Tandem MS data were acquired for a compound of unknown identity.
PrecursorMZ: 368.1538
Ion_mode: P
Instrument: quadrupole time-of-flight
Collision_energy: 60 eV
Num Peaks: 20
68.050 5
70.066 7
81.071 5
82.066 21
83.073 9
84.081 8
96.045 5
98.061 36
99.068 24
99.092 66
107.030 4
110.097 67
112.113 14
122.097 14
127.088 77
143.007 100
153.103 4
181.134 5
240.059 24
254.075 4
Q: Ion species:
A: [M+H]+
Q: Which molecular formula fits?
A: C18H23ClFN3O2
Q: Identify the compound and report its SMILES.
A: c1ccc(CC(=O)NC2CCN(C3CCN(C)C3=O)CC2)c(F)c1Cl
